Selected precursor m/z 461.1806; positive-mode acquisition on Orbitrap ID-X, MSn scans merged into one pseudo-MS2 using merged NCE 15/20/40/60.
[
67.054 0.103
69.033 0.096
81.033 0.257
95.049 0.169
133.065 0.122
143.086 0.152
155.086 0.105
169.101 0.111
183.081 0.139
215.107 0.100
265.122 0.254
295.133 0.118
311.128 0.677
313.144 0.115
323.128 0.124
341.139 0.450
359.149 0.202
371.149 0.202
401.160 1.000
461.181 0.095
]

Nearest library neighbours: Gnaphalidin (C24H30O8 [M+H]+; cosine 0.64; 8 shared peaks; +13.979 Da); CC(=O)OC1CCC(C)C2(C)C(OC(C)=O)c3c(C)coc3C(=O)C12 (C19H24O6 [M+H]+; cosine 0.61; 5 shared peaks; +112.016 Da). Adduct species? [M+H]+. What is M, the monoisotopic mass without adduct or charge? 460.1733. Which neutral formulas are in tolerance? C24H28O9 (0.0 ppm), C16H34FN4O4PS2 (-2.1 ppm), C18H37O7PS2 (+3.2 ppm), C13H29F5N6O2S2 (+4.3 ppm), C14H29ClF4N4O6 (+4.7 ppm); 128 CHNOPSFCl formulas within 5 ppm. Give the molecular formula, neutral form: C24H28O9. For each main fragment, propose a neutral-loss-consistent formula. 401.160 C22H25O7+; 341.139 C20H21O5+; 311.128 C19H19O4+. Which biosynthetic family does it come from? Terpenoids; Diterpenoids; Colensane and Clerodane diterpenoids. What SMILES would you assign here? CC(=O)OCC12C(=O)CC(C)C3(CC(c4ccoc4)OC3=O)C1CCC(OC(C)=O)C21CO1. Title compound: Teucryeminone. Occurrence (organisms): Teucrium yemense, Teucrium brevifolium.
